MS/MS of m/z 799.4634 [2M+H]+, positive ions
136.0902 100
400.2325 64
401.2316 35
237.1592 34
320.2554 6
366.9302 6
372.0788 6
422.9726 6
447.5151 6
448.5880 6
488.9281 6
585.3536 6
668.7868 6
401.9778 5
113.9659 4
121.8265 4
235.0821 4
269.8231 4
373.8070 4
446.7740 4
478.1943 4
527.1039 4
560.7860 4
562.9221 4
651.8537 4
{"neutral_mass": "399.2270", "formula": "C21H29N5O3", "smiles": "C(=O)(C1NCCc2c1cnn2C)N1CCC(Nc2cc(OC)cc(OC)c2)CC1", "instrument": "Bruker timsTOF Pro 2", "collision_energy": "40 eV", "ccs": "282.7"}
